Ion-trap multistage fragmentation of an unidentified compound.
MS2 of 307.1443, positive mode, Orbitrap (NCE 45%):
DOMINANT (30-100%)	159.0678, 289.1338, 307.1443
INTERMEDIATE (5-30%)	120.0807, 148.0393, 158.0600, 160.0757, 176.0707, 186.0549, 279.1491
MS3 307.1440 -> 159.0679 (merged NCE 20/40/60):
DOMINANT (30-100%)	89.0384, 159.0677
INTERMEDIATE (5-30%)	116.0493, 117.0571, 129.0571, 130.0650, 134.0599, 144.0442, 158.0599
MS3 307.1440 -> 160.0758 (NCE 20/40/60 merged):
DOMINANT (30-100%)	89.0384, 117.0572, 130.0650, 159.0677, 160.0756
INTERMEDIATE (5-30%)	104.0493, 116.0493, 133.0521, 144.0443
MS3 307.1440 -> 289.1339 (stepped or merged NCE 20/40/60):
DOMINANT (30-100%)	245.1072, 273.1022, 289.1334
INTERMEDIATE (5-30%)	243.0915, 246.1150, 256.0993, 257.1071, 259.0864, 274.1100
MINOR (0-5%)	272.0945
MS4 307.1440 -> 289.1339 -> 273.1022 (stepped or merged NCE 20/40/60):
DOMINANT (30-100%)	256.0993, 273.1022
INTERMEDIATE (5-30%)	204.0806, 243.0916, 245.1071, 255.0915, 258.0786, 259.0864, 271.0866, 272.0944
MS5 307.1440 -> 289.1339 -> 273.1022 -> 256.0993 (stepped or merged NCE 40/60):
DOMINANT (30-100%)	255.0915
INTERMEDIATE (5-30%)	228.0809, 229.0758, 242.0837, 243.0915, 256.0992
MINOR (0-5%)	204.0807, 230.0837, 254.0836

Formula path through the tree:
C19H19N2O2+ -(C9H10NO)-> C10H9NO+
C19H19N2O2+ -(C9H9NO)-> C10H10NO+
C19H19N2O2+ -(H2O)-> C19H17N2O+ -(CH4)-> C18H13N2O+ -(HO)-> C18H12N2+
Adduct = [M+H]+
Formula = C19H18N2O2
Smiles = C(C)c1ccccc1NC(=O)c1ccnc2ccc(OC)cc12
